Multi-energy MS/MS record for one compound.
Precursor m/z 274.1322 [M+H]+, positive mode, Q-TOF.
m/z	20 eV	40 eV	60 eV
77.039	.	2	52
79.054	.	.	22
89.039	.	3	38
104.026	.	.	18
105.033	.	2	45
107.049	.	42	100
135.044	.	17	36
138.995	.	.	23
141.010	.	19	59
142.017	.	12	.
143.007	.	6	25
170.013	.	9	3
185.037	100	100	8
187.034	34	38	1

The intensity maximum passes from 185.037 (C9H10ClO2+) at low energy to 107.049 (C7H7O+) at high energy.
Fragments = 185.037 C9H10ClO2+; 141.010 C7H6ClO+; 138.995 C7H4ClO+; 135.044 C8H7O2+; 107.049 C7H7O+; 105.033 C7H5O+; 89.039 C7H5+; 77.039 C6H5+
Formula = C12H20ClN3O2
Name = [(2-chloro-3,4-dimethoxyphenyl)methyl](1,3-diaminopropan-2-yl)amine
Smiles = COc1ccc(CNC(CN)CN)c(Cl)c1OC
